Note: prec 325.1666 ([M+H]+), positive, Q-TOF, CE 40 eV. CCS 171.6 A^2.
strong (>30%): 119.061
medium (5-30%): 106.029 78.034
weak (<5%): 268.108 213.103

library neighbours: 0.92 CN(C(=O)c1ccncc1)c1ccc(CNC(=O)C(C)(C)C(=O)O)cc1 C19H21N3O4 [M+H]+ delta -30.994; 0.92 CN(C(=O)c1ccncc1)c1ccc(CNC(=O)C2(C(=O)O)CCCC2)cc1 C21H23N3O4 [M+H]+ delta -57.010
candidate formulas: C15H29FO2S2 (+0.1 ppm), C10H22ClFN8O (+1.3 ppm), C18H20N4O2 (+2.2 ppm), C16H30Cl2O2 (-9.1 ppm); 34 CHNOPSFCl formulas within 10 ppm
formula: C18H20N4O2
precursor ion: C18H21N4O2+
smiles: C=CCNC(=O)NCc1ccc(N(C)C(=O)c2ccncc2)cc1
